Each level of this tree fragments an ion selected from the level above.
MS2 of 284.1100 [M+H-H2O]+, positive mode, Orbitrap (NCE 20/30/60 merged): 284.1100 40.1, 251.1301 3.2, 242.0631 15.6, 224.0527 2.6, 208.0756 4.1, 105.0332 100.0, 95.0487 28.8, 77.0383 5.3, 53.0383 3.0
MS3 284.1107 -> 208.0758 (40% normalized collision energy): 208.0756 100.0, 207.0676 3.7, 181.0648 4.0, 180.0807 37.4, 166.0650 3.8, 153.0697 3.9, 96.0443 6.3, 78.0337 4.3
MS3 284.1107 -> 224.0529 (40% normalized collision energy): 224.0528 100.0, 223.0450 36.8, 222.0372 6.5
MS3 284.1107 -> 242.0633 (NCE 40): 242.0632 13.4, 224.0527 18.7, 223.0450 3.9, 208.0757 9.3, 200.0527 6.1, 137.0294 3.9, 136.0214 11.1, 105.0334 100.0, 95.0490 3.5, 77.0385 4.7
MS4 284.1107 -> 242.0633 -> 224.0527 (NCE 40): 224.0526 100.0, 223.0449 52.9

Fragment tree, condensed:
C17H18NOS+ -(C3H8O)-> C14H10NS+
C17H18NOS+ -(C3H6)-> C14H12NOS+ -(H2O)-> C14H10NS+
- Deduce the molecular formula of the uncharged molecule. C17H19NO2S
- SMILES: c1ccc(C(O)CC(=O)c2ccccc2)c(=S)n1C(C)C
